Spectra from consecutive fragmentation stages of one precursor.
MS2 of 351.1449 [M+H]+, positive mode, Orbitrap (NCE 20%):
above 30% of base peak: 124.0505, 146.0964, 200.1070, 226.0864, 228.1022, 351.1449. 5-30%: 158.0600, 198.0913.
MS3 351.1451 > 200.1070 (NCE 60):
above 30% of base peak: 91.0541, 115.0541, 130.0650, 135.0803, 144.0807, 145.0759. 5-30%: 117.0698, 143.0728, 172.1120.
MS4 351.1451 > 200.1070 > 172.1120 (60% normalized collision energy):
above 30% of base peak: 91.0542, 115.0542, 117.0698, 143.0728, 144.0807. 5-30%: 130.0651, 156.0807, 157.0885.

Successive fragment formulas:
C19H19N4O3+ -(C6H5N3O2)-> C13H14NO+ -(CO)-> C12H14N+
Candidate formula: C19H18N4O3
Structure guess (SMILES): Cc1nc(-c2noc(C3CC(=O)N(c4ccc5c(c4)CCC5)C3)n2)co1
